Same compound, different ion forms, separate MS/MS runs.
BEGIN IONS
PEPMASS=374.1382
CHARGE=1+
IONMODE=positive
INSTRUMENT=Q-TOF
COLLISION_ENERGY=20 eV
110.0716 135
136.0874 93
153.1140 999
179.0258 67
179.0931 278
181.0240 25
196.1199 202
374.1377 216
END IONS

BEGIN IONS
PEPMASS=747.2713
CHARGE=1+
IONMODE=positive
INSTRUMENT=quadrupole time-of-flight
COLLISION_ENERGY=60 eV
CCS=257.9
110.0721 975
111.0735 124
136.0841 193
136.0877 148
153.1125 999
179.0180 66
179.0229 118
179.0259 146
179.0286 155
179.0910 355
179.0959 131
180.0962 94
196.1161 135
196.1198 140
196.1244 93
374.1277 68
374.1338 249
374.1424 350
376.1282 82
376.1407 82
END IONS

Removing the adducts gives 373.1309 from 374.1382 as [M+H]+, 373.1320 from 747.2713 as [2M+H]+.
Molecular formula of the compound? C18H20ClN5O2. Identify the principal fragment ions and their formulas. from the [M+H]+ precursor, 196.1199 C8H14N5O+; 179.0931 C8H11N4O+; 153.1140 C7H13N4+; 136.0874 C7H10N3+; 110.0716 C5H8N3+. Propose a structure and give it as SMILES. CC(NC(=O)NC(C)c1nnc2n1CCC2)c1cc2cc(Cl)ccc2o1.
